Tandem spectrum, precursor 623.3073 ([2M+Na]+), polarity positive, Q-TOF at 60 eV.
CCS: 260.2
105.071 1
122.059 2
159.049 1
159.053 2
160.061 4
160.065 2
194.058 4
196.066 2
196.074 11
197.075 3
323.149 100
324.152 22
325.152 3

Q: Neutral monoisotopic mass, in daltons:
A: 300.1586
Q: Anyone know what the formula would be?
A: C16H20N4O2
Q: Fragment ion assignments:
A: 323.149 C16H20N4NaO2+
Q: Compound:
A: 4-(3-methoxypyrrolidine-1-carbonyl)-1-(2-phenylethyl)-1H-1,2,3-triazole
Q: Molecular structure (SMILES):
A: COC1CCN(C(=O)c2cn(CCc3ccccc3)nn2)C1
